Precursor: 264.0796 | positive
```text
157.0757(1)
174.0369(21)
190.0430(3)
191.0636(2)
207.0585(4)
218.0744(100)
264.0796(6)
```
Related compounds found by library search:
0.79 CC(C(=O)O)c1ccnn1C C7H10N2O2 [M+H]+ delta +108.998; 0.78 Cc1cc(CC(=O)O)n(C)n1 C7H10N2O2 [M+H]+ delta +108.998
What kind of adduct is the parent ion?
[M+H]+
Anyone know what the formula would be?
C12H13N3O2S
Determine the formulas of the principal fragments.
218.0744 C11H12N3S+, 190.0430 C9H8N3S+, 174.0369 C10H8NS+
Structure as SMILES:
O=C(O)CNc1ncnc2sc3c(c12)CCCC3
Instrument:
Orbitrap ID-X
Which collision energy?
NCE 45%
